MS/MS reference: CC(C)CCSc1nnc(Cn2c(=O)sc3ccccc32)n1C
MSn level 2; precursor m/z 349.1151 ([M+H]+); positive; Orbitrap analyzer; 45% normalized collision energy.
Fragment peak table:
43.0540(51) C3H7+
71.0851(53) C5H11+
128.0272(999) C4H6N3S+
129.0349(61)
130.0426(22) C4H8N3S+
136.0211(38) C7H6NS+
152.0159(236) C7H6NOS+
164.0160(23) C8H6NOS+
198.1056(62) C9H16N3S+
199.1135(24) C9H17N3S+
279.0371(315) C11H11N4OS2+
